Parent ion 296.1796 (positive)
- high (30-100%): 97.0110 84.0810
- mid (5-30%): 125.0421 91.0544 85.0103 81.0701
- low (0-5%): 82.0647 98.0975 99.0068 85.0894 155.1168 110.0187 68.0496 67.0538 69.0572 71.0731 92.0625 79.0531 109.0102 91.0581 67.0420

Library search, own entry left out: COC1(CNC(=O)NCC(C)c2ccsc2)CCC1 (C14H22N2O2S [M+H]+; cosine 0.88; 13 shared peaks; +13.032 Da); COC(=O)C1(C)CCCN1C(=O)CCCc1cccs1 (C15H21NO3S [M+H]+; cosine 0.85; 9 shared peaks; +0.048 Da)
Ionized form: [M+H]+
Neutral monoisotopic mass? 295.1718
Possible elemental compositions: C15H25N3OS (+1.7 ppm), C13H27FNO3P (+3.6 ppm), C20H22FN (-4.4 ppm), C11H25N3O6 (-6.8 ppm); 16 CHNOPSFCl formulas within 10 ppm
What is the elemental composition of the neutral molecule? C15H25N3OS
Compound: 3-[(dimethylamino)methyl]-N-[2-(thiophen-2-yl)propyl]pyrrolidine-1-carboxamide
Elucidated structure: N(C)(C)CC1CCN(C(=O)NCC(C)c2cccs2)C1
Instrument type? Bruker timsTOF Pro 2
CE: 60 eV
Collision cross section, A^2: 164.7
